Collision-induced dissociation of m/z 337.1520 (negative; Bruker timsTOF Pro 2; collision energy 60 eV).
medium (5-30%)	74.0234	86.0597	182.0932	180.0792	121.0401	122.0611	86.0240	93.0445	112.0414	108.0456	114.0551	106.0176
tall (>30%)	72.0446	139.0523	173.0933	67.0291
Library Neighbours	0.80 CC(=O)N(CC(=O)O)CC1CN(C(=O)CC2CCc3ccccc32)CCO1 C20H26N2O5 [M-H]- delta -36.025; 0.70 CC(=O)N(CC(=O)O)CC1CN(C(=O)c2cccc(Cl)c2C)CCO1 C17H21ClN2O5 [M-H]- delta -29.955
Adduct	[M-H]-
Formula	C15H22N4O5
Name	2-[N-({4-[2-(1H-pyrazol-1-yl)propanoyl]morpholin-2-yl}methyl)acetamido]acetic acid
Smiles	CC(=O)N(CC(=O)O)CC1CN(C(=O)C(C)n2cccn2)CCO1
